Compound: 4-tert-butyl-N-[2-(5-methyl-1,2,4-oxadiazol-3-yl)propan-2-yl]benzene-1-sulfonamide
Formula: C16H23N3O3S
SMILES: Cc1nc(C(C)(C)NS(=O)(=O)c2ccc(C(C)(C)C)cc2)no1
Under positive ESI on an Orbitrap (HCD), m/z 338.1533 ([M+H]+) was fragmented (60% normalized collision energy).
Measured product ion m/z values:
42.0337(18)
43.0177(92)
43.0289(100)
83.0601(56)
91.0539(48)
105.0696(55)
125.0707(46)
161.1073(31)
